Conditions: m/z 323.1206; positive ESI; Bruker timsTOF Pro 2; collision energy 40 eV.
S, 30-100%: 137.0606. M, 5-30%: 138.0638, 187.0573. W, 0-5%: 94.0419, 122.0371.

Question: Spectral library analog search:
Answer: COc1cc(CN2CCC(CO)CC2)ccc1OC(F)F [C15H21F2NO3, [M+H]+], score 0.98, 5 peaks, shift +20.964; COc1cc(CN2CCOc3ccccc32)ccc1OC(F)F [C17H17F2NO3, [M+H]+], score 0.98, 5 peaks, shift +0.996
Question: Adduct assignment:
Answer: [M+H]+
Question: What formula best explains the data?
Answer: C16H16F2N2O3
Question: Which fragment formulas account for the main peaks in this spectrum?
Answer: 187.0573 C9H9F2O2+
Question: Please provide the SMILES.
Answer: COc1cc(CNC(=O)c2cccc(C)n2)ccc1OC(F)F
